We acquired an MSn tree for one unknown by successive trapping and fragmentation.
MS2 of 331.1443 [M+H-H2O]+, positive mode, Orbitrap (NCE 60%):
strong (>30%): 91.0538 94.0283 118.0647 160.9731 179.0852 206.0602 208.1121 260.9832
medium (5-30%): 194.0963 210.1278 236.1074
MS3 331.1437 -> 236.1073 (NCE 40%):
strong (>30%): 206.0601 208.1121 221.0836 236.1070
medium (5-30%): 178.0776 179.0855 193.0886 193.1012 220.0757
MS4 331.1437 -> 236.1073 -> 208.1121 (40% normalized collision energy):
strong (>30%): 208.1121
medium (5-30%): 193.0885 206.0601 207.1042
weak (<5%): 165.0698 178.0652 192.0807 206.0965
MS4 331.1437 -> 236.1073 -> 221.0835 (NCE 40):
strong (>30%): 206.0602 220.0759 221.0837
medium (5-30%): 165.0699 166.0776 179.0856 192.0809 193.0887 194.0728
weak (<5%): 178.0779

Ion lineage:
C21H19N2O2+ -(C5H5NO)-> C16H14NO+ -(CO)-> C15H14N+
C21H19N2O2+ -(C5H5NO)-> C16H14NO+ -(CH3)-> C15H11NO+
Q: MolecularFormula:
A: C21H20N2O3
Q: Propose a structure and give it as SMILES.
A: Cc1ccc(C(O)(C(=O)NN=Cc2ccco2)c2ccc(C)cc2)cc1
